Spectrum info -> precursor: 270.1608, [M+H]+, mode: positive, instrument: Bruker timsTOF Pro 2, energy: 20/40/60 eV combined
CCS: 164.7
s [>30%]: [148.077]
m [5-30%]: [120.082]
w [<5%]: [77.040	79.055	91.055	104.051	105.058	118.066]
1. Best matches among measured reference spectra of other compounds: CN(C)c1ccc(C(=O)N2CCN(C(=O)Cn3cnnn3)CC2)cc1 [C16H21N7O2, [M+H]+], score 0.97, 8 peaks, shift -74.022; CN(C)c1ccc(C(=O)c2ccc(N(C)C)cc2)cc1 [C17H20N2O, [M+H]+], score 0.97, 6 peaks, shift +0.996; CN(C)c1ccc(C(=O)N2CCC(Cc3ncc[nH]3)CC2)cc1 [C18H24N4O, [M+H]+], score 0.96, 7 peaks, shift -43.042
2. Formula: C16H19N3O
3. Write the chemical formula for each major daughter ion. 148.077 C9H10NO+; 120.082 C8H10N+; 105.058 C7H7N+
4. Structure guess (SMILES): C(=O)(c1ccc(N(C)C)cc1)N(C)Cc1ccccn1
